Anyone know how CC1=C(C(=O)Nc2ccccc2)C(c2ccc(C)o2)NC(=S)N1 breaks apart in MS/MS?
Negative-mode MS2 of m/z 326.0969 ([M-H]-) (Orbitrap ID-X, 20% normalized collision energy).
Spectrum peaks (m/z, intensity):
abundant (above 30% of base peak): [57.975 [CNS-],173.071 [C10H9N2O-]]
less abundant (5-30%): [207.058,268.053,292.107]
low abundance (below 5%): [57.034,132.044,226.085,233.037 [C11H9N2O2S-],244.054 [C12H10N3OS-],267.112 [C16H15N2O2-]]
